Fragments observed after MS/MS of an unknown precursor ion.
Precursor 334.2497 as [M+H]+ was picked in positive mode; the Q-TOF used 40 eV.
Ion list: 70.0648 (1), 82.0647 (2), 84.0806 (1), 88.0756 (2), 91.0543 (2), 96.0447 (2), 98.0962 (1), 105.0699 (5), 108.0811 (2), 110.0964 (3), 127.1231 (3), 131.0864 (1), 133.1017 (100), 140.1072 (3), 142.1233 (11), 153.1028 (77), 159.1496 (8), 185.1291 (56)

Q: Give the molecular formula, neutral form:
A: C19H31N3O2
Q: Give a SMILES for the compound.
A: N(Cc1c(C)cc(C)cc1C)C(=O)NCC1CCN(CCOC)C1
